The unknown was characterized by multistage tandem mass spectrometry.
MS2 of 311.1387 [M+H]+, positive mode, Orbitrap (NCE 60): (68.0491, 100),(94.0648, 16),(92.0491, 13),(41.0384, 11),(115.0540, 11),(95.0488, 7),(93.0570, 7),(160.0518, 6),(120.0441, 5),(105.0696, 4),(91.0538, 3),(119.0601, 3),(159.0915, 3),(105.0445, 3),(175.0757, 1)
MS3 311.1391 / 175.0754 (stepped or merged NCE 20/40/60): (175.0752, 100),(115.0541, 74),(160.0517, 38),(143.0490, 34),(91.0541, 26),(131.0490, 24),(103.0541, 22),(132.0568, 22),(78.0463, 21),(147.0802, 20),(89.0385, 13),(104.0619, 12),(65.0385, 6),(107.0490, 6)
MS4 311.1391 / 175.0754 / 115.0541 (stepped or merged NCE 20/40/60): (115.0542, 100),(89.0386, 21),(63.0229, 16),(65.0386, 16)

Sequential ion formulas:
C18H19N2O3+, minus C7H8N2O gives C11H11O2+, minus C2H4O2 gives C9H7+
formula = C18H18N2O3
smiles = COc1ccccc1OCC#CCNC(=O)Nc1ccccc1
